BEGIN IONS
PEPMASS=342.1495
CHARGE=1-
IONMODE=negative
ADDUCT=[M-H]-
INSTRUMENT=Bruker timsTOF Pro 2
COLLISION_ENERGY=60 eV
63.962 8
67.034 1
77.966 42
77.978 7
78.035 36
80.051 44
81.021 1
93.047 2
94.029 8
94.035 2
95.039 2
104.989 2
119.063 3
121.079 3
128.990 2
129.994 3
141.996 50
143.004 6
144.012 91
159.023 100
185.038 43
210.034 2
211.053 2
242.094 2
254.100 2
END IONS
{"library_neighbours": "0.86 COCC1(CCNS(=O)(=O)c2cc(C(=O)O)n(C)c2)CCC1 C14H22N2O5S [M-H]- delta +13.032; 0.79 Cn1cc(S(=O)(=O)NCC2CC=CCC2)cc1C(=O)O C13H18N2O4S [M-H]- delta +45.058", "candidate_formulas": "C15H25N3O4S (+0.6 ppm), C15H31ClFNS2 (-0.8 ppm), C13H27F2N3OS2 (+1.2 ppm), C15H22FN3O5 (+7.1 ppm); 50 CHNOPSFCl formulas within 10 ppm", "formula": "C15H25N3O4S", "precursor_ion": "C15H24N3O4S-", "smiles": "CCCCN1CCC(NS(=O)(=O)c2cc(C(=O)O)n(C)c2)CC1"}
